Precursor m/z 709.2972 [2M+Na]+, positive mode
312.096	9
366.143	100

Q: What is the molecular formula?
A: C18H21N3O4
Q: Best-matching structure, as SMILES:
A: COc1cc(OC)cc(N(C)C(=O)c2cnc(OCC3CC3)cn2)c1
Q: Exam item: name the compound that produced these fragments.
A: 5-(cyclopropylmethoxy)-N-(3,5-dimethoxyphenyl)-N-methylpyrazine-2-carboxamide
Q: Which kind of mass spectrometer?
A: Bruker timsTOF Pro 2
Q: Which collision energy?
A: stepped 20/40/60 eV
Q: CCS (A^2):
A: 282.1
